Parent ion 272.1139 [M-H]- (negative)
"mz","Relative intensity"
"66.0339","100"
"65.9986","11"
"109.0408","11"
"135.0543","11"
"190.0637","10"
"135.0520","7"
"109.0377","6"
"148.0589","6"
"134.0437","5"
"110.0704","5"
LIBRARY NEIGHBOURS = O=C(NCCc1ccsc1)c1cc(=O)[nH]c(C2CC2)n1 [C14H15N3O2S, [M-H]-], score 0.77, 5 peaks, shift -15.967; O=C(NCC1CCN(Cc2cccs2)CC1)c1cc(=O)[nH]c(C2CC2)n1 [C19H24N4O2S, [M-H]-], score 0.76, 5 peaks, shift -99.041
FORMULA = C13H15N5O2
PRECURSOR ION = C13H14N5O2-
FRAGMENTS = 135.0543 C7H7N2O-, 109.0408 C5H5N2O-, 66.0339 C4H4N-
SMILES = C1CC1c1nc(C(=O)NCCc2ncc[nH]2)cc(=O)[nH]1
INSTRUMENT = Bruker timsTOF Pro 2
COLLISION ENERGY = 60 eV
CCS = 165.9
